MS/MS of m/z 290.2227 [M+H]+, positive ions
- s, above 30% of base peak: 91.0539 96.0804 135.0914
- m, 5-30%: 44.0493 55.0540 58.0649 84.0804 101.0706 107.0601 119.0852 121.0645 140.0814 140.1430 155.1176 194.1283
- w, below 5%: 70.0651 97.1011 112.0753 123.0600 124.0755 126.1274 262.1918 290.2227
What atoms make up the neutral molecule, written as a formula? C17H27N3O. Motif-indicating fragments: 91.0539 = benzyl/tropylium; 84.0804 = tetrahydropyridinium (piperidine type). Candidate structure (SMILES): CCC(NC1CCN(CC(=O)NC)CC1)c1ccccc1. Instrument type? Orbitrap ID-X. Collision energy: NCE 45%.
